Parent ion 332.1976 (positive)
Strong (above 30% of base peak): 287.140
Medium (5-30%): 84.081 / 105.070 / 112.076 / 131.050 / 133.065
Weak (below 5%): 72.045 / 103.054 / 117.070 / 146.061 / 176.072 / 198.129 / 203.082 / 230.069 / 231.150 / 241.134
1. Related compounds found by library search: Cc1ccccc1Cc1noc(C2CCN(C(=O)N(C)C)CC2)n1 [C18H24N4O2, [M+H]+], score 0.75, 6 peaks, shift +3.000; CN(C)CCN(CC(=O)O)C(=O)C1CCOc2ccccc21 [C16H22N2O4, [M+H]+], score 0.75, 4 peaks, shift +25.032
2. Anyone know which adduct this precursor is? [M+H]+
3. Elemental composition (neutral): C18H25N3O3
4. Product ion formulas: 287.140 C16H19N2O3+, 105.070 C8H9+, 84.081 C5H10N+
5. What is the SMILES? c1c(CCN2C(=O)NC(C(C)(C)C)C2=O)cccc1C(=O)N(C)C
6. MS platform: Bruker timsTOF Pro 2
7. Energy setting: 40 eV
8. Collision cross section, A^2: 176.3
